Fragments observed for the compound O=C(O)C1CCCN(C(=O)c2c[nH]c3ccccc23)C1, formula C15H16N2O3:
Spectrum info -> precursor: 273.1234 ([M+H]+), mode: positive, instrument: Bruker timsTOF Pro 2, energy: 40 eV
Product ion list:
Mass  I(rel) %
84.0815  6
89.0393  2
112.0765  4
116.0502  14
130.0867  3
144.0452  100
